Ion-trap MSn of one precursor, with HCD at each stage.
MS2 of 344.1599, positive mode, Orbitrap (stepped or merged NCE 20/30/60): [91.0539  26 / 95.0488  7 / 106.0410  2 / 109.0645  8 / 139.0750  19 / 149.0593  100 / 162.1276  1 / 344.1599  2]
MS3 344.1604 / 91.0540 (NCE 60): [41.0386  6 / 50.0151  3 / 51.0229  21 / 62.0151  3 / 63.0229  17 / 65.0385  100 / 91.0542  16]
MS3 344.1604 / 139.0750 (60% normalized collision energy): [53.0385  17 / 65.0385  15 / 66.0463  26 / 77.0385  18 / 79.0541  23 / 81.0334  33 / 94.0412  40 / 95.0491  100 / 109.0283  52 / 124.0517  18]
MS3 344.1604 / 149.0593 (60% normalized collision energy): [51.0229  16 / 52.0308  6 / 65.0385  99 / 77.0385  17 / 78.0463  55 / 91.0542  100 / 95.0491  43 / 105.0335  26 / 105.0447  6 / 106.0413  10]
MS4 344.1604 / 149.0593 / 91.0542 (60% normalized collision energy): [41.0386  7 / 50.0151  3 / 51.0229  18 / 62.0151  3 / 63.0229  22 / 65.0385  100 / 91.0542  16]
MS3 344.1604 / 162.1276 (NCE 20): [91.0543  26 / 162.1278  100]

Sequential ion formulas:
C18H22N3O4+, minus C11H15N3O4 gives C7H7+
C18H22N3O4+, minus C9H13N3O2 gives C9H9O2+, minus C2H2O2 gives C7H7+
C18H22N3O4+, minus C7H6N2O4 gives C11H16N+
Q: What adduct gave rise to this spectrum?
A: [M+H]+
Q: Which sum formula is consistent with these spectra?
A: C18H21N3O4
Q: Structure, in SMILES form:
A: COc1cc(C(=O)N2CCN(C(=O)c3ncoc3C)CC2)ccc1C
